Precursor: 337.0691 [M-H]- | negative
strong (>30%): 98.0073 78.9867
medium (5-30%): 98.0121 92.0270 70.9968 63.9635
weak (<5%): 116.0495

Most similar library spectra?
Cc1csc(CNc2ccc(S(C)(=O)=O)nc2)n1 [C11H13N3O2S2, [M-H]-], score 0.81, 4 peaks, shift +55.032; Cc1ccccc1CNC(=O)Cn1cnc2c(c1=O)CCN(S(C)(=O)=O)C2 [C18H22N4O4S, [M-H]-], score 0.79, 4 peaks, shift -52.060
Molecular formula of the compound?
C15H18N2O3S2
What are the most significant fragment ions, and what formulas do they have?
98.0073 C4H4NS-; 78.9867 CH3O2S-; 63.9635 O2S-
Canonical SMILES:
c1(C(=O)NC(C)(C)c2nc(C)cs2)cccc(S(C)(=O)=O)c1
Instrument:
Bruker timsTOF Pro 2
Collision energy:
60 eV
CCS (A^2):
183.7
